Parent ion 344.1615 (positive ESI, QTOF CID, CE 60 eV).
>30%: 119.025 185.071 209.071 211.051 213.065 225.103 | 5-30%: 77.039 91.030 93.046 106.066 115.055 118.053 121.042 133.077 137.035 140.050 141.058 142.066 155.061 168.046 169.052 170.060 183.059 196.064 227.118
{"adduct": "[M+H]+", "neutral_mass": "343.1532", "precursor_ion": "C18H22N3O4+", "fragments": "225.103 C14H13N2O+, 211.051 C12H7N2O2+, 185.071 C11H9N2O+", "diagnostic_ions": "77.039 = phenyl", "formula": "C18H21N3O4", "rdbe": "10", "groups": "amide, benzene ring, pyridine", "smiles": "CCOC(CC)C(=O)Nc1ccc(Oc2cccc(C(N)=O)c2)nc1", "name": "3-{[5-(2-ethoxybutanamido)pyridin-2-yl]oxy}benzamide"}
